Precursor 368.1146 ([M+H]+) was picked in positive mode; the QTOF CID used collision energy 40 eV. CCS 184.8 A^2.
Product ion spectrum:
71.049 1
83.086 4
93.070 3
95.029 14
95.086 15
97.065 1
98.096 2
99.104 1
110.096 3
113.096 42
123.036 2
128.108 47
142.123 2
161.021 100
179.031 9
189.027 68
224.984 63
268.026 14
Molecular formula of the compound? C15H20F3NO4S
What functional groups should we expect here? sulfonamide, benzene ring, trifluoromethyl
Structural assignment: CN(CCC1CCOCC1)S(=O)(=O)c1cccc(OC(F)(F)F)c1
